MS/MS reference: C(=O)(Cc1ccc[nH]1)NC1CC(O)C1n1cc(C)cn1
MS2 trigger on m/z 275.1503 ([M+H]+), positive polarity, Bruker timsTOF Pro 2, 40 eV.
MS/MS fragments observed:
mz,intensity
80.0505,79
83.0614,21
86.0611,2
108.0451,100
125.0717,5
168.1140,8
CCS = 161.5
